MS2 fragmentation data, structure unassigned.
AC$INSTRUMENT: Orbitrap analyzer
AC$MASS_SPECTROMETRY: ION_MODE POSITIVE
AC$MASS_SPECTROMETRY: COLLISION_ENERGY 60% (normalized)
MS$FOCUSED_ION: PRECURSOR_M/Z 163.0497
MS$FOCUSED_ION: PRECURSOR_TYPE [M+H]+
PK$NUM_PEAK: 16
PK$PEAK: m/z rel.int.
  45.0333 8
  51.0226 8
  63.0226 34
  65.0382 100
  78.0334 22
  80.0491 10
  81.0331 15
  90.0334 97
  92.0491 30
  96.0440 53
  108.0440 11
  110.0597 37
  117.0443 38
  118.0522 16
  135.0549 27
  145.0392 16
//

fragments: 145.0392 C8H5N2O+, 135.0549 C7H7N2O+, 117.0443 C7H5N2+
neutral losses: H2O (water) to 145.0392, CO (carbon monoxide) to 135.0549, CH2O2 (formic acid (or H2O + CO)) to 117.0443
formula: C8H6N2O2
rdbe: 7
groups: carboxylic acid, pyridine, pyrazole
smiles: O=C(O)c1cnn2ccccc12
